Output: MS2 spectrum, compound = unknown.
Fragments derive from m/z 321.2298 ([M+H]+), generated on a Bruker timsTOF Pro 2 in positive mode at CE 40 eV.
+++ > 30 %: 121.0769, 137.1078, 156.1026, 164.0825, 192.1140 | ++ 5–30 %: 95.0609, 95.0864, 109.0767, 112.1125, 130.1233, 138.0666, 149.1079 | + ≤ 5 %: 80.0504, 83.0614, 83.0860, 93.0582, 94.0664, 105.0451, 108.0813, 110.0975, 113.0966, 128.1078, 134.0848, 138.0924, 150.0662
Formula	C17H28N4O2
Smiles	CC1CN(C(=O)NCc2c(C3CCC3)cnn2C)CC1(C)CO
